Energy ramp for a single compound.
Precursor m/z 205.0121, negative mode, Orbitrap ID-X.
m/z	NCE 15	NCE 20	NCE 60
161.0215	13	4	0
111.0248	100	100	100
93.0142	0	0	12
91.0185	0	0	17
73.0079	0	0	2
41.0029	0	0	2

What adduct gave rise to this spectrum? [M-H]-
Assign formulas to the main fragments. 161.0215 C7H4F3O-; 111.0248 C6H4FO-; 93.0142 C6H2F-; 91.0185 C6H3O-
Molecular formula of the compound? C8H5F3O3
Q: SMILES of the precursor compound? O=C(O)c1c(F)cccc1OC(F)F
Compound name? 2-(difluoromethoxy)-6-fluorobenzoic acid
